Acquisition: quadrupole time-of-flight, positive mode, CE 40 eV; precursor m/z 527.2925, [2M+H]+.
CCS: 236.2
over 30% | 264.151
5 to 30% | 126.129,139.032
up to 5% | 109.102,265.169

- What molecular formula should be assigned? C14H18FN3O
- In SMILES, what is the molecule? O=C(Nc1ccc(F)nc1)N1CC2(CCCCC2)C1
- Title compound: N-(6-fluoropyridin-3-yl)-2-azaspiro[3.5]nonane-2-carboxamide
